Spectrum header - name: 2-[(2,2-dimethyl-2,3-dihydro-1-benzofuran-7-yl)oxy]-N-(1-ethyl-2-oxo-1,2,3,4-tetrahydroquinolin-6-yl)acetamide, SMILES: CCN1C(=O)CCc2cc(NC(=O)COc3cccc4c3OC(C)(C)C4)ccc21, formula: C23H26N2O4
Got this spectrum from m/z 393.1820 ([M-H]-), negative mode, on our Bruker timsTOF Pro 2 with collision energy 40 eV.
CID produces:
163.0761 [100],
335.1786 [69],
306.1385 [39],
190.0873 [7],
161.0466 [3],
293.1303 [3],
148.0527 [2]
Ion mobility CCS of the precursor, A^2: 208.9
